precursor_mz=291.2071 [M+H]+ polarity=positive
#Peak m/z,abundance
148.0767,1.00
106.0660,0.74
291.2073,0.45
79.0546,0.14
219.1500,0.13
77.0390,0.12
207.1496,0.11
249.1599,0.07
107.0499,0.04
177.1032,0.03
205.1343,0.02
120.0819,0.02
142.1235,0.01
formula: C17H26N2O2
precursor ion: C17H27N2O2+
fragments: 249.1599 C14H21N2O2+, 219.1500 C13H19N2O+, 207.1496 C12H19N2O+, 148.0767 C9H10NO+, 107.0499 C7H7O+, 106.0660 C7H8N+, 79.0546 C6H7+, 77.0390 C6H5+
neutral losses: C3H6 (propene) to 249.1599
rdbe: 6
smiles: CC(=O)Nc1cccc(CN(C(C)C)C2CCOCC2)c1
instrument: Bruker timsTOF Pro 2
collision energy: 20/40/60 eV combined
ccs: 169.5
